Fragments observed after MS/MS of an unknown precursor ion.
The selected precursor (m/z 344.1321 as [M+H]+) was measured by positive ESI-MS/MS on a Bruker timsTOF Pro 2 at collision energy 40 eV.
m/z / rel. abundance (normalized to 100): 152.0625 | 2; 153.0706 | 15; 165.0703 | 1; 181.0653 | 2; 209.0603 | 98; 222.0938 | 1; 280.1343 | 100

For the [M+H]+ case the neutral comes to 344.1321 - 1.0073 = 343.1248 Da.
The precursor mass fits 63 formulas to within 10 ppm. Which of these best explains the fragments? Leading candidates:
C17H15F2N5O +1.0 ppm, 100%
C10H23FN5O3PS +1.5 ppm, 100%
C19H21NO3S +1.8 ppm, 100%
C11H25N3O5S2 +3.7 ppm, 100%
C12H18FN7O2S +6.3 ppm, 100%
Coverage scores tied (C19H21NO3S, C17H15F2N5O); formula set to C19H21NO3S (+1.8 ppm, RDBE 10).
Consistent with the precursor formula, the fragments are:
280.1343 C18H18NO2+, loss of CH4OS
209.0603 C14H9O2+, loss of C5H13NOS
153.0706 C12H9+, loss of C7H13NO3S
Parts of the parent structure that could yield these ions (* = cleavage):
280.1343 *CC(C)N(C)C(=O)c1oc2c(ccc3ccccc32)c1C
209.0603 *C(=O)c1oc2c(ccc3ccccc32)c1C
Assigned: N-(1-methanesulfinylpropan-2-yl)-N,3-dimethylnaphtho[1,2-b]furan-2-carboxamide / C19H21NO3S / Cc1c(C(=O)N(C)C(C)CS(C)=O)oc2c1ccc1ccccc12
Stereochemical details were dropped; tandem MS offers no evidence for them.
